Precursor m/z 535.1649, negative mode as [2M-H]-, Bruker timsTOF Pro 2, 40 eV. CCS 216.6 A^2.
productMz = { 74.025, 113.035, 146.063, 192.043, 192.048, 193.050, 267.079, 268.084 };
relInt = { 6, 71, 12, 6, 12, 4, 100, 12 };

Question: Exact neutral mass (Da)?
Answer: 268.0859
Question: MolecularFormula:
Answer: C12H13FN2O4
Question: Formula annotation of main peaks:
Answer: 267.079 C12H12FN2O4-, 113.035 C4H5N2O2-, 74.025 C2H4NO2-
Question: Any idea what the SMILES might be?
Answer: Cc1ccc(F)c(C(=O)NCC(=O)NCC(=O)O)c1
